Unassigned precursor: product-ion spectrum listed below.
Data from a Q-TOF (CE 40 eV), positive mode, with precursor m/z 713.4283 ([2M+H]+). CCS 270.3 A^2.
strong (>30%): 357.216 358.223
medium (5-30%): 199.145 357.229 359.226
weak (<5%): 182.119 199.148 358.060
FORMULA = C21H28N2O3
SMILES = NC(=O)C1CCOC1C1CCN(C(=O)Cc2ccc3c(c2)CCC3)CC1
